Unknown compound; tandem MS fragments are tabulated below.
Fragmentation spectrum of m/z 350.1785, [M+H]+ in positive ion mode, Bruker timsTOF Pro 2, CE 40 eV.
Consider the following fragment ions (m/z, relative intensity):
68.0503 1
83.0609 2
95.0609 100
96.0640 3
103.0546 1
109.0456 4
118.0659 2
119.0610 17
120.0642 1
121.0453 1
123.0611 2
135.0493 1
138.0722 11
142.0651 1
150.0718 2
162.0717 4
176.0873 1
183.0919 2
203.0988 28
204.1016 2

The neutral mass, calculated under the [M+H]+ assumption, is 350.1785 - 1.0073 = 349.1712 Da.
Searched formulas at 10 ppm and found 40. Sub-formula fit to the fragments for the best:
C17H21F2N5O -0.6 ppm, 98%
C19H25ClFN3 -2.5 ppm, 97%
C20H20FN5 +2.7 ppm, 97%
C17H24FN5S -6.9 ppm, 97%
Rather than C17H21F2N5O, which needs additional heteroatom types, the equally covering C20H20FN5 is selected (+2.7 ppm, RDBE 13).
Explaining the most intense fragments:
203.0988 C12H12FN2+, loss of C8H9N3
138.0722 C8H9FN+, loss of C12H12N4
119.0610 C7H7N2+, loss of C13H14FN3
109.0456 C7H6F+, loss of C13H15N5; fluorobenzyl
95.0609 C5H7N2+, loss of C15H14FN3
Spectrum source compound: Cc1n[nH]cc1CNC(Cn1cnc2ccccc21)c1ccc(F)cc1, C20H20FN5.
